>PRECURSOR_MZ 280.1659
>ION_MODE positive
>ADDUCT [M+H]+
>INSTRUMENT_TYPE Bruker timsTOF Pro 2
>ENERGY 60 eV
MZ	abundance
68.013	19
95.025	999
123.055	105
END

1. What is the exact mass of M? 279.1583
2. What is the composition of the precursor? C14H22N3O3+
3. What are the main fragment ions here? 123.055 C6H7N2O+; 95.025 C4H3N2O+
4. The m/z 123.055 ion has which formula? C6H7N2O+
5. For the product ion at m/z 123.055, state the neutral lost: C8H15NO2
6. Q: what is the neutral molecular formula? C14H21N3O3
7. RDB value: 6
8. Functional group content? carboxylic acid; amide; pyrazole
9. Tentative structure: CCn1cc(C(=O)N(CC(=O)O)C2CCCCC2)cn1
